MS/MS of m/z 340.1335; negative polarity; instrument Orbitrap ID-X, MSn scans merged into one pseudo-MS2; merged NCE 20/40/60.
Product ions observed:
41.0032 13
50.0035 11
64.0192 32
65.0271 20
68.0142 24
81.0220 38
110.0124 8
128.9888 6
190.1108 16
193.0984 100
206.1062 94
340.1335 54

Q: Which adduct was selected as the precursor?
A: [M-H]-
Q: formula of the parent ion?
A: C15H22N3O4S-
Q: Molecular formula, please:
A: C15H23N3O4S
Q: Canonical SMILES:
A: O=C(NC1CCCCC1)c1cc(S(=O)(=O)N2CCOCC2)c[nH]1
